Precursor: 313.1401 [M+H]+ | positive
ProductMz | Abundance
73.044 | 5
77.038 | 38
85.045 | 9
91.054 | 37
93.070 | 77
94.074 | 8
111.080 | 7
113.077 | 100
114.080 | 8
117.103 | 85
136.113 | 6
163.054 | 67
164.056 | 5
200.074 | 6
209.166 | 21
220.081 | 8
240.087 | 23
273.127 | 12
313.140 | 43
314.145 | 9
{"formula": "C12H22F2N2O3S", "smiles": "CCNC(=O)C(C)NS(=O)(=O)CC1CCCCC1(F)F", "instrument": "Bruker timsTOF Pro 2", "collision_energy": "stepped 20/40/60 eV", "ccs": "167.9"}
